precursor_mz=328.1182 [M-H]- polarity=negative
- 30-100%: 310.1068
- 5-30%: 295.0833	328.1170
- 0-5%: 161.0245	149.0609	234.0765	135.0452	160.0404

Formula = C18H19NO5
Fragments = 310.1068 C18H16NO4-; 295.0833 C17H13NO4-; 161.0245 C9H5O3-
Smiles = COc1cc(C=CC(=O)NCC(O)c2ccc(O)cc2)ccc1O
Name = N-trans-Feruloyloctopamine
Reported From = Solanum melongena, Caroxylon tetrandrum, Solanum tuberosum, Antidesma pentandrum and others
Instrument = Orbitrap ID-X
Collision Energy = NCE 20%
